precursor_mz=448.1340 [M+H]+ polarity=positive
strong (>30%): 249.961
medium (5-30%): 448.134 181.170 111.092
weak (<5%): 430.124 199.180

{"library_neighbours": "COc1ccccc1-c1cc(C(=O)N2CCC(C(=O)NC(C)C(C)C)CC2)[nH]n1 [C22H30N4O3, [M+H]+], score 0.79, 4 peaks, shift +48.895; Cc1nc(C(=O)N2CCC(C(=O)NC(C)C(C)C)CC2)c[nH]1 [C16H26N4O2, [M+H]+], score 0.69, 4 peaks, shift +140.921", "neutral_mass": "447.1270", "formula": "C20H26BrN5O2", "fragments": "249.961 C9H5BrN3O+; 181.170 C11H21N2+; 111.092 C6H11N2+", "smiles": "CCCC(C)NC(=O)C1CCCN(C(=O)c2ccc(Br)cc2-n2cncn2)C1", "instrument": "Orbitrap ID-X", "collision_energy": "NCE 20"}
